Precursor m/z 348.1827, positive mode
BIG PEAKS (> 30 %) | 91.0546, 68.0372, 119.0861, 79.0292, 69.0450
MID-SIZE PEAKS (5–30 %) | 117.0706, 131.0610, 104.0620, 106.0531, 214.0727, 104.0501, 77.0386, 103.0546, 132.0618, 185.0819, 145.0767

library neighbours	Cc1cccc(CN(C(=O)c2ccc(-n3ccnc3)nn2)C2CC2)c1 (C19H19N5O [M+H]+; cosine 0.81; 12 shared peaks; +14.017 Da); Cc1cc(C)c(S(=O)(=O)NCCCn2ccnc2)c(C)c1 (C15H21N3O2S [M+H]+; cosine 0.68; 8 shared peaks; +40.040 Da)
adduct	[M+H]+
neutral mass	347.1746
formula	C20H21N5O
groups	amide; benzene ring; imidazole
smiles	CCc1ccc(CN(C(=O)c2ccc(-n3ccnc3)nn2)C2CC2)cc1
instrument	Bruker timsTOF Pro 2
collision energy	60 eV
ccs	196.8
